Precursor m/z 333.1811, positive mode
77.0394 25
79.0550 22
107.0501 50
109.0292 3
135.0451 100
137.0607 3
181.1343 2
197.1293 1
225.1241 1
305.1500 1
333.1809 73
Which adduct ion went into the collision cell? [M+H]+
Which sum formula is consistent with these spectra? C18H24N2O4
Peak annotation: 135.0451 C8H7O2+, 107.0501 C7H7O+, 77.0394 C6H5+
Give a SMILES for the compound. NC(=O)C1CCOC1C1CCN(C(=O)c2ccoc2C2CC2)CC1
Instrument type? Bruker timsTOF Pro 2
Which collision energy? 20/40/60 eV combined
Collision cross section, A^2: 178.8
